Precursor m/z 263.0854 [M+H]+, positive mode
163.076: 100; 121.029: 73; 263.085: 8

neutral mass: 262.0776
candidate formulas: C13H14N2O2S (+2.0 ppm), C11H19O3PS (-4.3 ppm), C10H18ClF3S (+4.3 ppm); 32 CHNOPSFCl formulas within 10 ppm
formula: C13H14N2O2S
precursor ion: C13H15N2O2S+
fragments: 163.076 C10H11O2+, 121.029 C7H5O2+
rdbe: 8
name: 4-(propan-2-yloxy)-N-(1,3-thiazol-2-yl)benzamide
smiles: CC(C)Oc1ccc(C(=O)Nc2nccs2)cc1
instrument: Bruker timsTOF Pro 2
collision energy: 20 eV
ccs: 163.3
